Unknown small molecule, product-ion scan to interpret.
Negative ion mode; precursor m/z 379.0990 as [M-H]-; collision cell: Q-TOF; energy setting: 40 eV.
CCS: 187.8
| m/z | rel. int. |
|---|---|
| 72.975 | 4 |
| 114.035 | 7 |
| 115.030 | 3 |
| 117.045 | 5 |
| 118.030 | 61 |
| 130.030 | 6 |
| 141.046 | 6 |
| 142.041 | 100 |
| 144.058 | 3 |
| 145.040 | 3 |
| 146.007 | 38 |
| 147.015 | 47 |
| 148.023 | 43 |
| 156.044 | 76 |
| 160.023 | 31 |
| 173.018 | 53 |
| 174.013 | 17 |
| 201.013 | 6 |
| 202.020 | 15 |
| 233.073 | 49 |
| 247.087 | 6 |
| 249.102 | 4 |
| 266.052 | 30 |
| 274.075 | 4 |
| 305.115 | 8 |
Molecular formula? C18H16N6O2S
Identify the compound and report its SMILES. COc1ccc(CNC(=O)CSc2nc3ccccc3c3nnnn23)cc1
